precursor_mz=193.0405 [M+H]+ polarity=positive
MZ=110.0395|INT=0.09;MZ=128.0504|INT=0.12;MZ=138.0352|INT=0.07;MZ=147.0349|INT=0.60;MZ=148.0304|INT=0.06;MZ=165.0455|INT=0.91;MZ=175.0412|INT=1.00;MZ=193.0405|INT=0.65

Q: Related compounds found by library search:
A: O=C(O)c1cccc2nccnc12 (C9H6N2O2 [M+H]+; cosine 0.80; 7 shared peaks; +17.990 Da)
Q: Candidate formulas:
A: C9H5FN2O2 (-1.5 ppm), C4H6ClFN6 (+3.0 ppm), C10H9O2P (-4.1 ppm), C12H4N2O (+4.5 ppm)
Q: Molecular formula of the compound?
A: C9H5FN2O2
Q: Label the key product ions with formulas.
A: 165.0455 C8H6FN2O+, 147.0349 C8H4FN2+
Q: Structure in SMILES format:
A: O=C(O)c1cc(F)cc2nccnc12
Q: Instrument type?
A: Orbitrap ID-X
Q: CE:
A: NCE 45%
